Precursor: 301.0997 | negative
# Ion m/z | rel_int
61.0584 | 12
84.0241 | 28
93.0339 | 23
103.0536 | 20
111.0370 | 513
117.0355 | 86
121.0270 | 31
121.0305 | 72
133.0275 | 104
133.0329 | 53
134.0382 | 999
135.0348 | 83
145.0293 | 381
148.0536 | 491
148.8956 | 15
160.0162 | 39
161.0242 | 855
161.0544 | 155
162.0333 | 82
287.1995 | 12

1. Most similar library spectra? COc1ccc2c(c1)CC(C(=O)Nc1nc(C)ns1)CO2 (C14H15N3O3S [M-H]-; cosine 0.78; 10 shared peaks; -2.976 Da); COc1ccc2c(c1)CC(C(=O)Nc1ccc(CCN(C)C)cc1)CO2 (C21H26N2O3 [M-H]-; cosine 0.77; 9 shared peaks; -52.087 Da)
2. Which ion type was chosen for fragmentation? [M-H]-
3. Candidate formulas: C16H15FN2O3 (+1.0 ppm), C11H19ClN6S (-3.5 ppm), C14H12F2N6 (-7.2 ppm), C14H15ClN6 (+7.6 ppm), C14H14F4N2O (+9.1 ppm); 51 CHNOPSFCl formulas within 10 ppm
4. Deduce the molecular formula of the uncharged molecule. C16H15FN2O3
5. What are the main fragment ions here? 161.0544 C9H6FN2-, 145.0293 C9H5O2-, 111.0370 C5H4FN2-
6. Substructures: amide, methoxy, benzene ring, pyridine, aryl fluoride
7. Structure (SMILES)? COc1ccc2c(c1)CC(C(=O)Nc1ccc(F)cn1)CO2
8. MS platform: Bruker timsTOF Pro 2
9. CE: 60 eV
10. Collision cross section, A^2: 173.4
